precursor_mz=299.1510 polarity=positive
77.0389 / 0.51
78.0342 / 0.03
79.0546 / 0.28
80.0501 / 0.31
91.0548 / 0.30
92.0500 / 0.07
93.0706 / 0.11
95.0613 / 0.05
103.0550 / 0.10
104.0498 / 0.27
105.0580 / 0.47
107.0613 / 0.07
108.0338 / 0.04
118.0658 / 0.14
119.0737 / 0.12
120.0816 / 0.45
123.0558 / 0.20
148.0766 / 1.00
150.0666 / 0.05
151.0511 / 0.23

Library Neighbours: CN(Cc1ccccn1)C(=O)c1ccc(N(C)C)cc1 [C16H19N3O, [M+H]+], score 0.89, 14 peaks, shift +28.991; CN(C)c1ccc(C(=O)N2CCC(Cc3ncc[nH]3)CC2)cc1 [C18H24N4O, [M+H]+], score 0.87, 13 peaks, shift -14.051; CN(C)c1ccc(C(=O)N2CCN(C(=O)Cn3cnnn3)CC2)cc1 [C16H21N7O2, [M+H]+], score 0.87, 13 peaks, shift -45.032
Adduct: [M+H]+
Candidate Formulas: C16H18N4O2 (+2.5 ppm), C14H23N2O3P (-3.0 ppm), C13H22ClF3N2 (+4.6 ppm); 29 CHNOPSFCl formulas within 10 ppm
Formula: C16H18N4O2
Diagnostic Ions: 77.0389 = phenyl
Smiles: CN(C)c1ccc(C(=O)N2CCc3nc[nH]c(=O)c3C2)cc1
Instrument: Bruker timsTOF Pro 2
Collision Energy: 60 eV
Ccs: 172.2
